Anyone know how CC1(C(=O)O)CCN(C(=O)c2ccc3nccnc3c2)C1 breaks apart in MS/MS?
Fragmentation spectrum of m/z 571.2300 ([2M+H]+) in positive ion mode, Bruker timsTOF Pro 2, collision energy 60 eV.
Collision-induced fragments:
```text
#1 129.0438;74 C8H5N2+
#2 157.0405;1000 C9H5N2O+
#3 240.1156;103
#4 286.1186;43 C15H16N3O3+
```
CCS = 228.2
